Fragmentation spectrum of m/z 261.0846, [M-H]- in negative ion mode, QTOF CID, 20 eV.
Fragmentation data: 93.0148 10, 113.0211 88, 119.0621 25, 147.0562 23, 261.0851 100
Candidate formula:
C14H12F2N2O
Groups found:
amide; benzene ring; pyridine; aryl fluoride
Structure, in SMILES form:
Cc1ccc(CNC(=O)c2cc(F)cc(F)c2)cn1
